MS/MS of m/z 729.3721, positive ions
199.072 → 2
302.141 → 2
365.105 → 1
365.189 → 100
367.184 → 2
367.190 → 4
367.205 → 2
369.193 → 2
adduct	[2M+H]+
neutral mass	364.1821
formula	C19H28N2O3S
instrument	Bruker timsTOF Pro 2
collision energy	40 eV
ccs	261.4
